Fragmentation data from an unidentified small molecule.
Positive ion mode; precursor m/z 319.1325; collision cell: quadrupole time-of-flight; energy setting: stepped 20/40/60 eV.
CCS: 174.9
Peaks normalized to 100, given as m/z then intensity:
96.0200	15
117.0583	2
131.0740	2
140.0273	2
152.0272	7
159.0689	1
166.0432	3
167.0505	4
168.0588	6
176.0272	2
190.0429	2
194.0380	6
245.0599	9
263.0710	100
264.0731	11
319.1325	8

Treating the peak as [M+H]+ leaves a neutral of 319.1325 - 1.0073 = 318.1252 Da.
55 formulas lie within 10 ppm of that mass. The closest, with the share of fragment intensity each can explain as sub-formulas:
C16H19ClN4O +1.5 ppm, 94%
C15H19N4O2P +2.1 ppm, 94%
C14H15FN6O2 +3.7 ppm, 94%
C17H14N6O +7.3 ppm, 94%
No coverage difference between C16H19ClN4O and C17H14N6O was observed; formula = C16H19ClN4O (+1.5 ppm, RDBE 9).
Product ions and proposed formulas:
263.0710 C12H12ClN4O+, loss of butene (C4H8)
245.0599 C12H10ClN4+, loss of C4H10O
168.0588 C9H11ClN+, loss of C7H9N3O
152.0272 C8H7ClN+, loss of C8H13N3O
96.0200 C3H2N3O+, loss of C13H18ClN
Putative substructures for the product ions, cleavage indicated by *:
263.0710 *n1cnc(C(=O)N2c3ccc(Cl)cc3CC2C)n1
168.0588 *N1c2ccc(Cl)cc2CC1C
152.0272 *C1Cc2cc(Cl)ccc2N1*
96.0200 *C(=O)c1ncn(*)n1
Pretty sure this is 1-(1-tert-butyl-1H-1,2,4-triazole-3-carbonyl)-5-chloro-2-methyl-2,3-dihydro-1H-indole, C16H19ClN4O, SMILES CC1Cc2cc(Cl)ccc2N1C(=O)c1ncn(C(C)(C)C)n1.
